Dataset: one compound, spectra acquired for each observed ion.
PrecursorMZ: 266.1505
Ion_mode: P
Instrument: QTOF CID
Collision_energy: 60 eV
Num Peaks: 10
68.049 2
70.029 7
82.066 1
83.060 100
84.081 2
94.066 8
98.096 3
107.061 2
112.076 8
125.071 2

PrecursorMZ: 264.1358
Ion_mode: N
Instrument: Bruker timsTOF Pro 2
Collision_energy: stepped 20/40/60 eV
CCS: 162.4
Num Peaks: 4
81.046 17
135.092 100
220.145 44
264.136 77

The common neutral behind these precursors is 265.1432 from 266.1505 as [M+H]+; 265.1431 from 264.1358 as [M-H]-.
Which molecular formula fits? C13H19N3O3
Label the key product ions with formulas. from the [M-H]- precursor, 220.145 C12H18N3O-; 135.092 C8H11N2-; 81.046 C4H5N2-
In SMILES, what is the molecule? O=C(O)C1CCC(=O)N(CCC)C1c1cncn1C
